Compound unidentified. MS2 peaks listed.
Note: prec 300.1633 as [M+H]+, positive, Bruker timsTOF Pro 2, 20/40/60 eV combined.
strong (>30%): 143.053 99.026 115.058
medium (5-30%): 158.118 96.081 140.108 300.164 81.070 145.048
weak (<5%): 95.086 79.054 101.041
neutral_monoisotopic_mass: 299.1555. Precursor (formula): C15H26NO3S+. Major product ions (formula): 158.118 C8H16NO2+, 143.053 C7H11OS+, 115.058 C6H11S+, 99.026 C5H7S+, 96.081 C6H10N+. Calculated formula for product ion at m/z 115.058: C6H11S+. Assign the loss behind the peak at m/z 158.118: C7H10OS. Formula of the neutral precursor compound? C15H25NO3S. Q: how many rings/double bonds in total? 4. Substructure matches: carboxylic acid; amide; thioether; piperidine. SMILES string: O=C(O)CCC1CCCN(C(=O)CC2CCSCC2)C1. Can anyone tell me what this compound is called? 3-{1-[2-(thian-4-yl)acetyl]piperidin-3-yl}propanoic acid.
